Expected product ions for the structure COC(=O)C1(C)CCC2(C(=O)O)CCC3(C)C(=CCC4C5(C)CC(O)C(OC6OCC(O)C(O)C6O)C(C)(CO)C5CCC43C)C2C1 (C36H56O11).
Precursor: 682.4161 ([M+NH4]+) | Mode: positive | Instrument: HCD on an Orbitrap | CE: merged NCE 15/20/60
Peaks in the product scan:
(81.0697,15) (C6H9+); (95.0852,22) (C7H11+); (105.0697,19) (C8H9+); (107.0852,19) (C8H11+); (119.0852,25) (C9H11+); (121.1008,16) (C9H13+); (133.1010,22) (C10H13+); (145.1011,21) (C11H13+); (147.1167,17) (C11H15+); (157.1012,17) (C12H13+); (159.1168,31) (C12H15+); (161.1323,16) (C12H17+); (171.1168,27) (C13H15+); (173.1325,50) (C13H17+); (185.1325,38) (C14H17+); (187.1483,22) (C14H19+); (451.3214,26) (C30H43O3+); (479.3155,34) (C31H43O4+); (497.3258,42) (C31H45O5+); (515.3363,100) (C31H47O6+)
